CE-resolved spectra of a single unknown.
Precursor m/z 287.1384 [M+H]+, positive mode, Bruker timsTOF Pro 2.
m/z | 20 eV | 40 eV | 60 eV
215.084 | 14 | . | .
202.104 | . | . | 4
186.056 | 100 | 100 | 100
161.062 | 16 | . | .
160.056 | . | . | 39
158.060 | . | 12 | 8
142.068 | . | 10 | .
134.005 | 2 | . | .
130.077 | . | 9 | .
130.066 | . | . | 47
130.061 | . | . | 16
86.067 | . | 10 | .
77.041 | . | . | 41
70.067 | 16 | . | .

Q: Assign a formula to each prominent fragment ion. 215.084 C12H11N2O2+, 186.056 C11H8NO2+, 158.060 C10H8NO+, 130.066 C9H8N+, 70.067 C4H8N+. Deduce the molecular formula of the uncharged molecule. C16H18N2O3. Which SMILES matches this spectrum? COCC1CCN1C(=O)c1cnc2cc(C)ccc2c1O.
